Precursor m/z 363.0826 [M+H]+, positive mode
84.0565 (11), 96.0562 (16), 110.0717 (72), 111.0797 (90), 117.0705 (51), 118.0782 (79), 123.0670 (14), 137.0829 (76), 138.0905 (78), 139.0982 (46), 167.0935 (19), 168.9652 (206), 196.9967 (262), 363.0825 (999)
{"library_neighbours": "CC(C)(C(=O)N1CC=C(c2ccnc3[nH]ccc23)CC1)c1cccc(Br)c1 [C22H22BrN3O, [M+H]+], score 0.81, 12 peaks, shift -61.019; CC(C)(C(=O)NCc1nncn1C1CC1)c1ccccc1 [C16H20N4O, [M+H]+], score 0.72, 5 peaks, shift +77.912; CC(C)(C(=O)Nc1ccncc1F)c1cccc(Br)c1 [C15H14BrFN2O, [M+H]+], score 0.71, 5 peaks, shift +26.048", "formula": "C16H19BrN4O", "smiles": "Cc1nc2n(n1)CCN(C(=O)C(C)(C)c1cccc(Br)c1)C2", "instrument": "Bruker timsTOF Pro 2", "collision_energy": "20/40/60 eV combined", "ccs": "169.1"}
